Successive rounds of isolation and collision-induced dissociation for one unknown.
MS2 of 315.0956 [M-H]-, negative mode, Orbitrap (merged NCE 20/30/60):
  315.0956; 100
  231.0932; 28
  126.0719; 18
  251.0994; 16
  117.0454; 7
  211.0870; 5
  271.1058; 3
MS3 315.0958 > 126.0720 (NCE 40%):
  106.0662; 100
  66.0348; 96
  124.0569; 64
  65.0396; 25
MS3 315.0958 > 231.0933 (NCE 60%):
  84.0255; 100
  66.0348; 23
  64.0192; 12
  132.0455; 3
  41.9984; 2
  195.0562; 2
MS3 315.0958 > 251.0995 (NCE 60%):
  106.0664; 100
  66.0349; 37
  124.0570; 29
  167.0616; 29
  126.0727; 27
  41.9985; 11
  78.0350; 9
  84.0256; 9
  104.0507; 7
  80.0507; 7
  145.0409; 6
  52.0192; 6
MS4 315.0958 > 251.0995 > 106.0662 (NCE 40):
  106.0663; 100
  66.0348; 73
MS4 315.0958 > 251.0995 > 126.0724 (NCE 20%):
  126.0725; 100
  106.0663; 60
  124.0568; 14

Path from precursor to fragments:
C14H14F3N2O3- -(C7H5F2NO3)-> C7H9FN-
C14H14F3N2O3- -(CH2F2O2)-> C13H12FN2O-
C14H14F3N2O3- -(CHFO2)-> C13H13F2N2O- -(C6H5F2NO)-> C7H8N-
C14H14F3N2O3- -(CHFO2)-> C13H13F2N2O- -(C6H4FNO)-> C7H9FN-
Question: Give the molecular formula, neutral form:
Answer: C14H15F3N2O3
Question: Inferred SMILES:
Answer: CC1(C)C(C(F)(F)F)CCN1C(=O)c1ccnc(C(=O)O)c1
